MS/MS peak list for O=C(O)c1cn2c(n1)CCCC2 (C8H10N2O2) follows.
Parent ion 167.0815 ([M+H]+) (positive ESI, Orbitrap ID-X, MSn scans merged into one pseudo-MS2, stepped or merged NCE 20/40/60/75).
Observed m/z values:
52.0181:14 79.0290:6[C4H3N2+] 94.0650:5 121.0759:5[C7H9N2+] 125.0345:17[C5H5N2O2+] 167.0816:100[C8H11N2O2+]
